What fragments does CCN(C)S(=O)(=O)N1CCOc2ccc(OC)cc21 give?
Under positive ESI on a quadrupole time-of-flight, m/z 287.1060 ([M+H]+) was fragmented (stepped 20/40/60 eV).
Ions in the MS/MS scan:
{164.071 100.0 [C9H10NO2+], 150.056 17.3 [C8H8NO2+], 149.048 24.8 [C8H7NO2+], 137.061 12.9 [C8H9O2+], 136.076 13.9 [C8H10NO+], 109.066 8.3 [C7H9O+], 104.050 7.3 [C7H6N+], 95.050 5.3 [C6H7O+], 93.057 4.4, 92.026 6.7 [C6H4O+], 77.040 9.4 [C6H5+]}
